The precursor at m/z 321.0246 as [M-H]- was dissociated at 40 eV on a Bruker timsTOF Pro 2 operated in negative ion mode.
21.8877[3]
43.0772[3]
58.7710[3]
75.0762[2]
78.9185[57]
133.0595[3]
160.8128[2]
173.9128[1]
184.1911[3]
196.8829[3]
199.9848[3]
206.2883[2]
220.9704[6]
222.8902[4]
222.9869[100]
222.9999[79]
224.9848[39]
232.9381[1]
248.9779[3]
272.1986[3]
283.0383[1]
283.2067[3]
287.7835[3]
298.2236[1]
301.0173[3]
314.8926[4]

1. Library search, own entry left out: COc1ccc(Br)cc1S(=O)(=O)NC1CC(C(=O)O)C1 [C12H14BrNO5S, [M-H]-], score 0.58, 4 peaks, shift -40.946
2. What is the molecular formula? C14H15BrN2O2
3. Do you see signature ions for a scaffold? 78.9185 = bromide
4. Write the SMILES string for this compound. O=C(NCc1cc2cc(Br)ccc2[nH]1)C1(O)CCC1
